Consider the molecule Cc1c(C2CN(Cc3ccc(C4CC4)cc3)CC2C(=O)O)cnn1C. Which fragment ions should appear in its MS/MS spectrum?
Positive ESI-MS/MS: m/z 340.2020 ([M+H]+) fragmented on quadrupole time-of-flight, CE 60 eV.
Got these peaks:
large, > 30 %:
91.055 [C7H7+],115.055 [C9H7+],116.063 [C9H8+],131.086 [C10H11+]
medium, 5–30 %:
103.055 [C8H7+],128.063 [C10H8+],129.071 [C10H9+]
small, ≤ 5 %:
77.039 [C6H5+],105.070 [C8H9+],127.055 [C10H7+]
